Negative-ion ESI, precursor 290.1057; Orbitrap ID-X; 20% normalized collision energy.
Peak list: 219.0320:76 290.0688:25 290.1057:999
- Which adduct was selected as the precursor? [M-H]-
- Candidate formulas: C9H19F2NO7 (+0.1 ppm), C13H14FN5O2 (-0.6 ppm), C8H15ClFN9 (+2.3 ppm); 16 CHNOPSFCl formulas within 5 ppm
- Chemical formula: C13H14FN5O2
- Product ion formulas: 219.0320 C9H4FN4O2-
- What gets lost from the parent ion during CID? C4H9N (pyrrolidine) to 219.0320
- Annotated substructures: amide, benzene ring, pyrrolidine, aryl fluoride
- In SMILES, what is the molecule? O=C(NCC(=O)N1CCCC1)c1cc(F)cc2n[nH]nc12
